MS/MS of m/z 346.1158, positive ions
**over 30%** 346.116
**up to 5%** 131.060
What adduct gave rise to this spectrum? [M+H]+
Exact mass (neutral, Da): 345.1089
Based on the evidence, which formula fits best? C18H14F3N3O
Calculated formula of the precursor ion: C18H15F3N3O+
SMILES: c1ccnc2[nH]cc(CC(=O)N3CCc4c3cccc4C(F)(F)F)c12
Which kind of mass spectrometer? Orbitrap ID-X
Which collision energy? NCE 20
